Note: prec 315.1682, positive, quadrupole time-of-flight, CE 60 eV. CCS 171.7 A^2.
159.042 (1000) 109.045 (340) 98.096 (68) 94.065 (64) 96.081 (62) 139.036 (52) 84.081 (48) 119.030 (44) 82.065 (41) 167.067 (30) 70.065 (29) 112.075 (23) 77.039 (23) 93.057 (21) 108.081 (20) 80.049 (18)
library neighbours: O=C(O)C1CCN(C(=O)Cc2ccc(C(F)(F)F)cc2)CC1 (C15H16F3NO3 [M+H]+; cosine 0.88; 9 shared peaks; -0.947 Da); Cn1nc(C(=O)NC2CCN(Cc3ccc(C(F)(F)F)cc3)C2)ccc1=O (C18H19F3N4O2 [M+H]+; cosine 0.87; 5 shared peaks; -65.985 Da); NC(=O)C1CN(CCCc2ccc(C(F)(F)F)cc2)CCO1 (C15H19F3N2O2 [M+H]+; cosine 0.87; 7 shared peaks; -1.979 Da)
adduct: [M+H]+
neutral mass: 314.1606
formula: C16H21F3N2O
smiles: NC(=O)C1CCN(CCCc2ccc(C(F)(F)F)cc2)CC1
name: 1-{3-[4-(trifluoromethyl)phenyl]propyl}piperidine-4-carboxamide
